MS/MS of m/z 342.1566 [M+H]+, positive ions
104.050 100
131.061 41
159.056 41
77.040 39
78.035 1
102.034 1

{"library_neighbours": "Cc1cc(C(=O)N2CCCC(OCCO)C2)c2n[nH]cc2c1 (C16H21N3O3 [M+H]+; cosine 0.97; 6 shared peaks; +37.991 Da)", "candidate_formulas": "C12H22F3N5OS (-1.2 ppm), C17H19N5O3 (+1.6 ppm), C14H25F2NO4S (+6.1 ppm); 44 CHNOPSFCl formulas within 10 ppm", "formula": "C17H19N5O3", "diagnostic_ions": "77.040 = phenyl", "smiles": "Cc1cc(C(=O)N2CC(C)OC(c3nnc(C)o3)C2)c2n[nH]cc2c1", "instrument": "Bruker timsTOF Pro 2", "collision_energy": "60 eV", "ccs": "176.6"}
